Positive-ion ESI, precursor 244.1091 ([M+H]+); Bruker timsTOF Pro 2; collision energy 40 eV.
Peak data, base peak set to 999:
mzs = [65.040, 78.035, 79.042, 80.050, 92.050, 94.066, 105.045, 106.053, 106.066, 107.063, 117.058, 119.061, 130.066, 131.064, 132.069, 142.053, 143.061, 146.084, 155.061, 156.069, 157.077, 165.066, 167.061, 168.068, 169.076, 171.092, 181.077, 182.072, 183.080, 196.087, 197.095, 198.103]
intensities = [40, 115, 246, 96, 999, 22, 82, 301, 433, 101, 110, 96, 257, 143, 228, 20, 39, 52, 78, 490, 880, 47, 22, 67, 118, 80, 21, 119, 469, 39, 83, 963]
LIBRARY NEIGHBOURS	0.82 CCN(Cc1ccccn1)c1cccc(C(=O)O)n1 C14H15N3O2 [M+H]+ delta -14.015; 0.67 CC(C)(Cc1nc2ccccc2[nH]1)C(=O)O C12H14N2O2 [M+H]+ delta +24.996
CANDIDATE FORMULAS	C13H13N3O2 (+4.3 ppm), C7H15F2N3O4 (-5.1 ppm), C8H19FNO4P (-7.2 ppm), C9H19ClFNO3 (-7.9 ppm), C10H17N3O2S (-9.6 ppm); 15 CHNOPSFCl formulas within 10 ppm
FORMULA	C13H13N3O2
NEUTRAL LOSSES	CH2O2 (formic acid (or H2O + CO)) to 198.103
NAME	6-{methyl[(pyridin-2-yl)methyl]amino}pyridine-2-carboxylic acid
SMILES	c1ccnc(CN(C)c2cccc(C(=O)O)n2)c1
